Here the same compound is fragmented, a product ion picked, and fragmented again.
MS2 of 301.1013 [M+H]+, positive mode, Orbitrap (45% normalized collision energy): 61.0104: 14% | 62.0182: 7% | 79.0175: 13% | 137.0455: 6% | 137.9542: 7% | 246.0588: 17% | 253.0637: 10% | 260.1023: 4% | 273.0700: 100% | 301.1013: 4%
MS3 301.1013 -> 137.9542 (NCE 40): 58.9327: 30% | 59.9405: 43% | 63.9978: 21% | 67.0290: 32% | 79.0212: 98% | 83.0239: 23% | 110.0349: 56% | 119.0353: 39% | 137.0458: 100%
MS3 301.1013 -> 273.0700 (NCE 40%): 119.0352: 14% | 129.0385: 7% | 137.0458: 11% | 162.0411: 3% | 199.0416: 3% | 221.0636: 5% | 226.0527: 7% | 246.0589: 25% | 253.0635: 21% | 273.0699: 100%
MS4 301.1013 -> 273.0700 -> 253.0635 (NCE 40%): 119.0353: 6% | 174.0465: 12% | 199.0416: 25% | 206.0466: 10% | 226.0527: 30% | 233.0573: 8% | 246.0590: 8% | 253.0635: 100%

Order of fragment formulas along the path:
C14H11F2N6+ -(C2H4)-> C12H7F2N6+ -(FH)-> C12H6FN6+
FORMULA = C14H10F2N6
CLASS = Organoheterocyclic compounds > Imidazopyrimidines > Purines and purine derivatives
NAME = Cruzain-IN-1
SMILES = CCn1cnc2c(Nc3cc(F)cc(F)c3)nc(C#N)nc21
